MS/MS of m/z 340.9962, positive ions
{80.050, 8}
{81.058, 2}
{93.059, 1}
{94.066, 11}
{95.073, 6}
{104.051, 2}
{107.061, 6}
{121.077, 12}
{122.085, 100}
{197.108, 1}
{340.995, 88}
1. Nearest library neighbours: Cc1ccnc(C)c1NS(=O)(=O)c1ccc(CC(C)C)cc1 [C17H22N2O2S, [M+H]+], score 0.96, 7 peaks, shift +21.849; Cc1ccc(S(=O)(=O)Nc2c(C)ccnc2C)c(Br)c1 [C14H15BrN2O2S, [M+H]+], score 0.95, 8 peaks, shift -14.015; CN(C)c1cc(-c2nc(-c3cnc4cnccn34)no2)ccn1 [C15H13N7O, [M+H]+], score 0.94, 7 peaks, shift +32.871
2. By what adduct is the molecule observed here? [M+H]+
3. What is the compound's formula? C13H13BrN2O2S
4. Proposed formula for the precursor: C13H14BrN2O2S+
5. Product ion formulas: 122.085 C7H10N2+, 121.077 C7H9N2+, 107.061 C6H7N2+, 94.066 C6H8N+
6. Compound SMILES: c1cccc(S(=O)(=O)Nc2ccc(C)nc2C)c1Br
7. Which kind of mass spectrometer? Bruker timsTOF Pro 2
8. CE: stepped 20/40/60 eV
9. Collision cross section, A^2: 164.7
